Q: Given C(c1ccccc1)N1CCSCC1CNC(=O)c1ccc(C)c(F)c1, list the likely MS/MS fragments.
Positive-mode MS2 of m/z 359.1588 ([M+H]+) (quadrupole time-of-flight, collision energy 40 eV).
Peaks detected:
91.055 100
114.038 3
120.081 3 C8H10N+
134.097 2 C9H12N+
136.056 2 C8H7FN+
137.040 20 C8H6FO+
146.097 3
166.069 11 C9H12NS+
206.100 5 C12H16NS+
224.055 6 C11H11FNOS+
Collision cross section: 185.1
